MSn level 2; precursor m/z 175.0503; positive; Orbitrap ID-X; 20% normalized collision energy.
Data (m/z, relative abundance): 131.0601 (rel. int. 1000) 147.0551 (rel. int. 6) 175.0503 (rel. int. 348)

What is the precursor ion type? [M+H]+
Formula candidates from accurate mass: C9H6N2O2 (+0.6 ppm), C6H10ClF3 (+4.1 ppm), C4H9F3N2S (-4.8 ppm)
Molecular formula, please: C9H6N2O2
Propose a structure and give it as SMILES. O=C(O)c1ccc2ccncc2n1
Any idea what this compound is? 1,7-NAPHTHYRIDINE-2-CARBOXYLIC ACID
